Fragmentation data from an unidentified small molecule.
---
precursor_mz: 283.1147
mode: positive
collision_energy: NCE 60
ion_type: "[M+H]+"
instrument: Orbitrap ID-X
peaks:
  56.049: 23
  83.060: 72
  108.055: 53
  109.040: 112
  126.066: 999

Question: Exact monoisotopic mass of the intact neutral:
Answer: 282.1077
Question: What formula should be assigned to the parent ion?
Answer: C10H15N6O4+
Question: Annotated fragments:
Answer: 126.066 C5H8N3O+, 109.040 C5H5N2O+, 108.055 C5H6N3+, 83.060 C4H7N2+
Question: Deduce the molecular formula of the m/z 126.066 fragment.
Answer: C5H8N3O+
Question: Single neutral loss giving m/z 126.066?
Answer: C5H7N3O3
Question: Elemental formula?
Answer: C10H14N6O4
Question: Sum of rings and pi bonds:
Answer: 7
Question: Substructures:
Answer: alcohol; aniline nitrogen; pyrimidine
Question: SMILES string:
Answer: Cc1cn(C2OC(CO)C(N=[N+]=[N-])C2O)c(=O)nc1N
Question: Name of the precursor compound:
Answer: 3'-Azido-3'-deoxy-5-methylcytidine
